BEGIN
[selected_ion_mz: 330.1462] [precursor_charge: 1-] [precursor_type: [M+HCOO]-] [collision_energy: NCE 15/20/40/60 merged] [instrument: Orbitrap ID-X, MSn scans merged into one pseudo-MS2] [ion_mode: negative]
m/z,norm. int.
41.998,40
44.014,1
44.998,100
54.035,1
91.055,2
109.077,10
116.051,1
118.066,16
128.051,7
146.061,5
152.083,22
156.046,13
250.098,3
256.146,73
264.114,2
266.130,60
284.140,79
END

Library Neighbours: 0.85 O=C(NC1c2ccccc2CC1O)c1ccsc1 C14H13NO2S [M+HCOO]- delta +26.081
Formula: C16H19N3O2
Fragments: 284.140 C16H18N3O2-; 266.130 C16H16N3O-; 256.146 C15H18N3O-
Diagnostic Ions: 41.998 = cyanate
Rdbe: 9
Smiles: O=C(NC1c2ccccc2CC1O)c1cn(C)nc1CC
